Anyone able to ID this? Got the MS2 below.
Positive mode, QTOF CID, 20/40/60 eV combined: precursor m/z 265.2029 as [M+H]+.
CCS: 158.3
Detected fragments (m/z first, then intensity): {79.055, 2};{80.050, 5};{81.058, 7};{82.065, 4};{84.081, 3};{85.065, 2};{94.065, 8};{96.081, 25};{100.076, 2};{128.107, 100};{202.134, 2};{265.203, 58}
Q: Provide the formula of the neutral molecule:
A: C14H24N4O
Q: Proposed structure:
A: COC1CC(CN(C)c2ncc(C)c(C)n2)N(C)C1
Q: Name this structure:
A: N-{[(2S,4S)-4-methoxy-1-methylpyrrolidin-2-yl]methyl}-N,4,5-trimethylpyrimidin-2-amine
